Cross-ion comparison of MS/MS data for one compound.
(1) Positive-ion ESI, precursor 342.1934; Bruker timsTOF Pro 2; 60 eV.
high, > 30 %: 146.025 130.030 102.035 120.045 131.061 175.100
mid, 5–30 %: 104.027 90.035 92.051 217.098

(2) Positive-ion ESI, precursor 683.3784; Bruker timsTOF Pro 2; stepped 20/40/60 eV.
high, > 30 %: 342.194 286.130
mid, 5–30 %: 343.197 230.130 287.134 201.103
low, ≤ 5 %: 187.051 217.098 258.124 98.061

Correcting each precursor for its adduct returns 341.1861 from 342.1934 as [M+H]+, 341.1856 from 683.3784 as [2M+H]+.
Proposed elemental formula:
C18H23N5O2
Which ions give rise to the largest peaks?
from the [2M+H]+ precursor, 342.194 C18H24N5O2+; 286.130 C14H16N5O2+; 201.103 C12H13N2O+
Structure, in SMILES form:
CC(C)(C)n1cc(C(=O)Nc2ccc(C(=O)N3CCCC3)cc2)nn1
Which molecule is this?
1-tert-butyl-N-[4-(pyrrolidine-1-carbonyl)phenyl]-1H-1,2,3-triazole-4-carboxamide
